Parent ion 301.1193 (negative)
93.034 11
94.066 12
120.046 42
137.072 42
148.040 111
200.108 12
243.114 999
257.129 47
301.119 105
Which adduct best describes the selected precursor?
[M-H]-
Candidate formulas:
C16H18N2O4 (-0.3 ppm), C17H19FN2S (+4.2 ppm), C17H14N6 (-4.7 ppm); 40 CHNOPSFCl formulas within 10 ppm
Which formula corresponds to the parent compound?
C16H18N2O4
What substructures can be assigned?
carboxylic acid, amide, benzene ring
Structure, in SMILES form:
Cc1ccc(C(=O)NCc2cccc(OCC(=O)O)c2)n1C
MS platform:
Bruker timsTOF Pro 2
Energy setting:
20/40/60 eV combined
Collision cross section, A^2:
182.5
